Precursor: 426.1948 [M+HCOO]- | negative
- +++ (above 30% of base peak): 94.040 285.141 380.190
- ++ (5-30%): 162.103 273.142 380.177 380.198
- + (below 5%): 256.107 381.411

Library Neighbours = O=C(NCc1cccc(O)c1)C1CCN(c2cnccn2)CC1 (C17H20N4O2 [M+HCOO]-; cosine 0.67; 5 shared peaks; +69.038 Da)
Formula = C21H24FN5O
Groups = amide; benzene ring; indole; piperidine; aryl fluoride
Smiles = Cn1cc(CCNC(=O)C2CCN(c3cnccn3)CC2)c2ccc(F)cc21
Instrument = Bruker timsTOF Pro 2
Collision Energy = 40 eV
Ccs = 205.4
